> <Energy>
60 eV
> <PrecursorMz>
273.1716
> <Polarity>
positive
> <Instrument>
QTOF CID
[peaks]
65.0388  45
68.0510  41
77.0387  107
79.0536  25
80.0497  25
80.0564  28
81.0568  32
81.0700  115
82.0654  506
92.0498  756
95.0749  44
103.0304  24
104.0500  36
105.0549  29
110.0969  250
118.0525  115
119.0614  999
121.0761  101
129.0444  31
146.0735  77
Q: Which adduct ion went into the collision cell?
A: [M+H]+
Q: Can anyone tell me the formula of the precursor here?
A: C15H21N4O+
Q: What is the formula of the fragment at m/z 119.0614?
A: C7H7N2+
Q: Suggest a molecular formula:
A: C15H20N4O
Q: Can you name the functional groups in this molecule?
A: amide; secondary amine; aniline nitrogen; pyridine; pyrrolidine
Q: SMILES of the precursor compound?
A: O=C(NC12CCCC1NCC2)c1ccnc2c1CCN2
Q: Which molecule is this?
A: N-{octahydrocyclopenta[b]pyrrol-3a-yl}-1H,2H,3H-pyrrolo[2,3-b]pyridine-4-carboxamide
